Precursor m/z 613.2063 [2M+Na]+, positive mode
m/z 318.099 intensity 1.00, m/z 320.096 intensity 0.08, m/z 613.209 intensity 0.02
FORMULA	C14H18ClN3O2
PRECURSOR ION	C28H36Cl2N6NaO4+
INSTRUMENT	Bruker timsTOF Pro 2
COLLISION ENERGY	20 eV
CCS	234.2
